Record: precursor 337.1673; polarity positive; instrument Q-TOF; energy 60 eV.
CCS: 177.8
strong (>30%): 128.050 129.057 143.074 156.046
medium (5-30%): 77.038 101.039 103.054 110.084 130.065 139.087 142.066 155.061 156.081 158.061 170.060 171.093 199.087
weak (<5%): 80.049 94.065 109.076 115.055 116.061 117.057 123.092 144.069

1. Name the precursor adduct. [M+H]+
2. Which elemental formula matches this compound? C19H20N4O2
3. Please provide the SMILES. Cc1n[nH]c(C)c1C1COCCN1C(=O)c1cccc2cnccc12
